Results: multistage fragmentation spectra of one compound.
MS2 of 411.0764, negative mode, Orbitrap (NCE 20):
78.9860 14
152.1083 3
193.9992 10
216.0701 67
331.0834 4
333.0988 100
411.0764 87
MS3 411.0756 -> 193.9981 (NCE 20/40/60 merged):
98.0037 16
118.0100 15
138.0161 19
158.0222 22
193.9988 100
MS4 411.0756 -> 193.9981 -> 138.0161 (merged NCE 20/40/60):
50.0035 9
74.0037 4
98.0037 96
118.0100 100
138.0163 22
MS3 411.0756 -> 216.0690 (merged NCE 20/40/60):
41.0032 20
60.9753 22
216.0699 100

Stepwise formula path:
C16H19ClF3N2O3S- -(C9H15NO3S)-> C7H4ClF3N- -(ClFH2)-> C7H2F2N-
C16H19ClF3N2O3S- -(C7H5ClF3N)-> C9H14NO3S-
{"adduct": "[M-H]-", "formula": "C16H20ClF3N2O3S", "smiles": "C1CCCCC1N(CC(=O)Nc1cc(C(F)(F)F)ccc1Cl)S(C)(=O)=O"}
